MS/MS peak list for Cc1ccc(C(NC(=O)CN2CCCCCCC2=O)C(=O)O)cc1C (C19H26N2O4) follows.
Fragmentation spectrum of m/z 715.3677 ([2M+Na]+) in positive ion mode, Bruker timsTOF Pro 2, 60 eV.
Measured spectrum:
369.1789:100[C19H26N2NaO4+] 190.0845:73[C9H13NNaO2+] 207.1101:51[C9H16N2NaO2+] 208.0939:30[C9H15NNaO3+] 185.0581:5[C10H10NaO2+] 83.0855:3[C6H11+] 251.1398:2[C13H19N2O3+] 168.1009:2[C9H14NO2+]
CCS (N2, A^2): 274.2
